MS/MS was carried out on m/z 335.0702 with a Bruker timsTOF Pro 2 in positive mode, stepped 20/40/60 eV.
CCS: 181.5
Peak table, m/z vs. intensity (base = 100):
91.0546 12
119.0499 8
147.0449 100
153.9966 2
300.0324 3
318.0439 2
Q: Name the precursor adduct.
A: [M+H]+
Q: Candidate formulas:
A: C9H20Cl2N4O3S (-1.2 ppm), C15H14N2O5S (+1.7 ppm), C12H16Cl2N4O3 (+8.9 ppm); 103 CHNOPSFCl formulas within 10 ppm
Q: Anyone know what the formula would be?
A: C15H14N2O5S
Q: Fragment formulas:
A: 147.0449 C9H7O2+, 119.0499 C8H7O+, 91.0546 C7H7+
Q: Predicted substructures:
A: amide; phenol; sulfonamide; benzene ring
Q: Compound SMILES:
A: NS(=O)(=O)c1ccc(O)c(NC(=O)c2ccc3c(c2)CCO3)c1
